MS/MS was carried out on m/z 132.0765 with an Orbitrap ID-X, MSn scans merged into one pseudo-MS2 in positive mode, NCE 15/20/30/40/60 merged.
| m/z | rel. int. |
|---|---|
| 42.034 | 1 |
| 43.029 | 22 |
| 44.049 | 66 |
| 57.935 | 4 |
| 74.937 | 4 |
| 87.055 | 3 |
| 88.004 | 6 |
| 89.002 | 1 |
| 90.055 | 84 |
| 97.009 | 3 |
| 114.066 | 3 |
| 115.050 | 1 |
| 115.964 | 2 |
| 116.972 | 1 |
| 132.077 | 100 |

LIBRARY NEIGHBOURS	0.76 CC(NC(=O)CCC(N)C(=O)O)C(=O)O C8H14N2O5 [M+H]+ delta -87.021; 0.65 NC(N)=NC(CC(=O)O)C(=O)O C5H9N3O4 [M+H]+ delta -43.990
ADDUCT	[M+H]+
NEUTRAL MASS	131.0695
FORMULA	C4H9N3O2
CLASS	Amino acids, peptides, and analogues
GROUPS	carboxylic acid, guanidine
SMILES	C(=O)(O)CN(C)C(=N)N
NAME	creatine
